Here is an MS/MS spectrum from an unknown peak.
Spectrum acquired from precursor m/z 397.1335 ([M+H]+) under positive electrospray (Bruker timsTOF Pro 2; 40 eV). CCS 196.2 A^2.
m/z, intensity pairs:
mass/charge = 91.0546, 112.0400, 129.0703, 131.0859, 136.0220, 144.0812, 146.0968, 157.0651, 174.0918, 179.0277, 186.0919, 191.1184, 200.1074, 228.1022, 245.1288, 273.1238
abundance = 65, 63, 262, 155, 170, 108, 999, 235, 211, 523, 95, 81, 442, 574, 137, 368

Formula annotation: C20H20N4O3S. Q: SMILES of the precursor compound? NC(=O)C1(c2ccccc2)CCN(C(=O)CCc2nc(-c3cccs3)no2)C1.
